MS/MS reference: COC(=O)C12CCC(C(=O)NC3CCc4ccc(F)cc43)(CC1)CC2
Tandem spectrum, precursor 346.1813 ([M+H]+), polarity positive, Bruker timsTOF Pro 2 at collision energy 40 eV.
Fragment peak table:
212.129 (100)  167.107 (4)  135.061 (94)  133.045 (4)  115.055 (9)  109.045 (4)  107.086 (27)  79.055 (4)
